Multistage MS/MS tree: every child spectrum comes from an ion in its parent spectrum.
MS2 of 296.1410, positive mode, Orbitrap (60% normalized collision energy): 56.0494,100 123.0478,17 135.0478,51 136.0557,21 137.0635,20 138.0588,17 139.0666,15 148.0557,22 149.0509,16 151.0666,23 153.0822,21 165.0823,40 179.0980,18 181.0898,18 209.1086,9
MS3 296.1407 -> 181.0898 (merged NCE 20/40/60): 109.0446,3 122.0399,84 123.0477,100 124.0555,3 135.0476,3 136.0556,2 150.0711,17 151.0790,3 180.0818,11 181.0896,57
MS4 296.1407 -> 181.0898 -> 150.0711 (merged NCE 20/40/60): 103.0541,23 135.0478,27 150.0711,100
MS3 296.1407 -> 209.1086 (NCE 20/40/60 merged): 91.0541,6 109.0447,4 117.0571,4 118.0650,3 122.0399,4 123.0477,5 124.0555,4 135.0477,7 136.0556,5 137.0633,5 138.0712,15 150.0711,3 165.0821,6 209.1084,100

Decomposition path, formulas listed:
C14H19FN3O3+ -(C4H7N2O2)-> C10H12FNO+ -(CH3O)-> C9H9FN+
C14H19FN3O3+ -(C3H5NO2)-> C11H14FN2O+
adduct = [M+H]+
formula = C14H18FN3O3
smiles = NCC1CN(c2ccc(N3CCOCC3)c(F)c2)C(=O)O1
